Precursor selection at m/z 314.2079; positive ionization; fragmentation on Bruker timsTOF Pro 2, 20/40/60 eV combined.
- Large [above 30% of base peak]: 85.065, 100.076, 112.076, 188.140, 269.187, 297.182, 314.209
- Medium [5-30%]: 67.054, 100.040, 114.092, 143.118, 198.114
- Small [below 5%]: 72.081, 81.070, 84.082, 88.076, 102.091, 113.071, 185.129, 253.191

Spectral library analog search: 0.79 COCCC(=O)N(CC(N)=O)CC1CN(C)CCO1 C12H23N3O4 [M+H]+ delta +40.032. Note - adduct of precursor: [M+H]+. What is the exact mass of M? 313.2002. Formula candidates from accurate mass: C15H27N3O4 (+1.5 ppm), C13H29F2N3OS (+2.2 ppm), C9H28N7O3P (+4.8 ppm), C15H27F4NO (-7.2 ppm), C13H26F3N3O2 (+9.3 ppm); 14 CHNOPSFCl formulas within 10 ppm. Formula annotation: C15H27N3O4. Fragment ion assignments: 297.182 C15H25N2O4+, 112.076 C6H10NO+, 85.065 C5H9O+. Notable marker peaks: 100.076 = methylene-morpholinium. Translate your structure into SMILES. CN1CCOC(CN(CC(N)=O)C(=O)CC2CCCCO2)C1.
